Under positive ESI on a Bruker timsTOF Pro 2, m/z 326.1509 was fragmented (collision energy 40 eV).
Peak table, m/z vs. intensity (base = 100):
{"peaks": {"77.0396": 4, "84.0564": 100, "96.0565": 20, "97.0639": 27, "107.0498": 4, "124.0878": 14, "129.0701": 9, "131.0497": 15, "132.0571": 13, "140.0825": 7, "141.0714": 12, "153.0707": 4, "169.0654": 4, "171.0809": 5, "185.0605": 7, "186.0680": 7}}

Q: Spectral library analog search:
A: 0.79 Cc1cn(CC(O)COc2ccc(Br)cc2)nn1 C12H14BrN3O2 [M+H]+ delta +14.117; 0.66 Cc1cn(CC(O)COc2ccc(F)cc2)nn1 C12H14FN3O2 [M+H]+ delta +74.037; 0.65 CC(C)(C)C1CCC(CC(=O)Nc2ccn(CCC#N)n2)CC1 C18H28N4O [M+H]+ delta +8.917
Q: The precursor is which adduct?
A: [M+H]+
Q: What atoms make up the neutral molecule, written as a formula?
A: C18H19N3O3
Q: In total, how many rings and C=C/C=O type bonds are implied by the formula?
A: 11
Q: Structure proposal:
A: O(c1ccccc1)c1ccc(OCC(O)Cn2cnc(C)n2)cc1
